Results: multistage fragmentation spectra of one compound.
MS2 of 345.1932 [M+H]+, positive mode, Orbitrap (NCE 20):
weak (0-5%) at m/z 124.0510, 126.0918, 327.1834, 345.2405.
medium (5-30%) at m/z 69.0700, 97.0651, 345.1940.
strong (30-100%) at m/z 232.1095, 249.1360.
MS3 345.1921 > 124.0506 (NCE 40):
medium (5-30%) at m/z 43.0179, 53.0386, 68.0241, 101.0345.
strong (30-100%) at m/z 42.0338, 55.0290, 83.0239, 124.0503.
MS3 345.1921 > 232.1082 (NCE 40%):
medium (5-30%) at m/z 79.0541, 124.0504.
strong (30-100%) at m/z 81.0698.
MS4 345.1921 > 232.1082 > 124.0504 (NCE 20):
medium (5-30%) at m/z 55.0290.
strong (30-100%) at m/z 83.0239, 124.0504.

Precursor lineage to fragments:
C18H25N4O3+ -(C13H19NO2)-> C5H6N3O+
C18H25N4O3+ -(C6H11NO)-> C12H14N3O2+ -(C7H8O)-> C5H6N3O+
Question: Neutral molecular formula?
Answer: C18H24N4O3
Question: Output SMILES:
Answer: Cc1nc(-c2noc(C3CCC(NC(=O)C4CCCC4)CC3)n2)co1
